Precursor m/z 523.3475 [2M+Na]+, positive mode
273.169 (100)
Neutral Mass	250.1794
Formula	C13H22N4O
Fragments	273.169 C13H22N4NaO+
Instrument	Bruker timsTOF Pro 2
Collision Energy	20 eV
Ccs	214.3
